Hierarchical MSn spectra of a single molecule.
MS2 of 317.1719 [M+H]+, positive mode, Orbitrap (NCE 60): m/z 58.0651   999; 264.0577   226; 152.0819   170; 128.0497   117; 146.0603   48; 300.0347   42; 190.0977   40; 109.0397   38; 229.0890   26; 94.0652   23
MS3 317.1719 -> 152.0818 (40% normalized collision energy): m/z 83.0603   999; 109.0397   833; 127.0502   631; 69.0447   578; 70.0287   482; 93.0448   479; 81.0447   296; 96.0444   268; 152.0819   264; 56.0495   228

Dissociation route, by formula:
C15H21N6O2+ -(C8H11N3O)-> C7H10N3O+
Deduce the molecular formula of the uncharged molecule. C15H20N6O2. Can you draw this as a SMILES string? COc1ccnc(N2CC3CN(Cc4nc(C)no4)CC3C2)n1.
